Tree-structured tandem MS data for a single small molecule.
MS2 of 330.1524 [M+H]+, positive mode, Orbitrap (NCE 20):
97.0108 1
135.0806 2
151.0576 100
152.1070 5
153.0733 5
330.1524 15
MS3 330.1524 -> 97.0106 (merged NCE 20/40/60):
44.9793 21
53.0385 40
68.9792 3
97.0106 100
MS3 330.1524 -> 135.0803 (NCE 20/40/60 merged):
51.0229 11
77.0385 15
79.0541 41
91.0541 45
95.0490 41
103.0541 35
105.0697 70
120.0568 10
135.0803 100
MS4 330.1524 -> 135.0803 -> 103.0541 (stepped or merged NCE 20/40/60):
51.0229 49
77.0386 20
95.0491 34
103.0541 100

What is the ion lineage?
C19H24NO2S+ -(C14H19NO2)-> C5H5S+
C19H24NO2S+ -(C10H13NOS)-> C9H11O+ -(CH4O)-> C8H7+
1. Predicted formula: C19H23NO2S
2. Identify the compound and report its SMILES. COc1cccc(CCNC(=O)C2(c3cccs3)CCCC2)c1
